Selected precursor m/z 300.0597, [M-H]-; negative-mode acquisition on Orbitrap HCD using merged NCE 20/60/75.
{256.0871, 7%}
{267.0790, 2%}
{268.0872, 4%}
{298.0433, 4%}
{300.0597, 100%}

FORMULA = C18H11N3S
PRECURSOR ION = C18H10N3S-
SMILES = N#Cc1c(-c2ccccc2)cc(=S)n2c1[nH]c1ccccc12
